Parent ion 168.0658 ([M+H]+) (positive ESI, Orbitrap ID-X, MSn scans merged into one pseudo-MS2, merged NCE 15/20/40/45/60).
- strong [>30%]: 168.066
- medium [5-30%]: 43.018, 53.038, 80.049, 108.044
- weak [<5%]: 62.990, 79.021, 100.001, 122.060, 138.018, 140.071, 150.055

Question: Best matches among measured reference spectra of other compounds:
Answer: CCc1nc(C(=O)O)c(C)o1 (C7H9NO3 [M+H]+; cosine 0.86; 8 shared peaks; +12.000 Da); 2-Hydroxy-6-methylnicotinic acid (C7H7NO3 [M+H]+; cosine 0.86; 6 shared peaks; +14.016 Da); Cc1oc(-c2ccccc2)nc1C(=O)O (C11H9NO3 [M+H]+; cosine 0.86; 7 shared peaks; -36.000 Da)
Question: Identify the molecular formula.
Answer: C8H9NO3
Question: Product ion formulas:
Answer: 140.071 C7H10NO2+, 108.044 C6H6NO+, 80.049 C5H6N+
Question: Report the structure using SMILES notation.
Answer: Cc1oc(C2CC2)nc1C(=O)O
